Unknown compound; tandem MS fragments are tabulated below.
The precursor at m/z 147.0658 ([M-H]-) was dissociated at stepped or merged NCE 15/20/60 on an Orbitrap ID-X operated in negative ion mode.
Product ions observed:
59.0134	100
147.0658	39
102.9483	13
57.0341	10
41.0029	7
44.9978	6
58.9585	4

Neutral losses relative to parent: C4H8O2 (C4H8O2) to 59.0134
Elemental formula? C6H12O4
Assigned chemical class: Fatty acids and conjugates
Name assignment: mevalonic acid
Predicted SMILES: CC(O)(CCO)CC(=O)O
Documented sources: Homo sapiens
